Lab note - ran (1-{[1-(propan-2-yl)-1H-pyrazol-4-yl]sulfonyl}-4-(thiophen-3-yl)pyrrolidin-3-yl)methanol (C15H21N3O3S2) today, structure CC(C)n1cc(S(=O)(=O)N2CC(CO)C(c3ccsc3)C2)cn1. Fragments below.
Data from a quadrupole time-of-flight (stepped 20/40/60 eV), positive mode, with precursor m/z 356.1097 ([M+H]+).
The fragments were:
130.9918 100 C3H3N2O2S+
173.0387 92
356.1105 91 C15H22N3O3S2+
202.0656 21
137.0430 21 C8H9S+
338.1002 19 C15H20N3O2S2+
149.0427 19 C9H9S+
123.0271 16 C7H7S+
Collision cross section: 181.8
